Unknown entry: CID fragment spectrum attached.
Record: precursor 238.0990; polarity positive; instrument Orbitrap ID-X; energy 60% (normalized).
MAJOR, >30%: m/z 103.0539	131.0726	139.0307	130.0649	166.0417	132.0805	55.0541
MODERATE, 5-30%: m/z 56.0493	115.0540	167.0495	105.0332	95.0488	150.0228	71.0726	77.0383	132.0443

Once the [M+H-H2O]+ adduct is accounted for, M = 238.0990 + 17.0033 = 255.1023 Da.
formula_candidates=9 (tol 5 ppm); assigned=C13H18ClNO2; error=-1.2 ppm; rdbe=5
Annotated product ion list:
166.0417 C9H9ClN+, loss of C4H8O
139.0307 C8H8Cl+, loss of C5H9NO
132.0805 C9H10N+, loss of C4H7ClO
131.0726 C9H9N+, loss of C4H8ClO
130.0649 C9H8N+, loss of C4H9ClO
115.0540 C9H7+, loss of C4H10ClNO
103.0539 C8H7+, loss of C5H10ClNO
56.0493 C3H6N+, loss of C10H11ClO
55.0541 C4H7+, loss of C9H10ClNO
This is Radafaxine (C13H18ClNO2): CC1NC(C)(C)COC1(O)c1cccc(Cl)c1
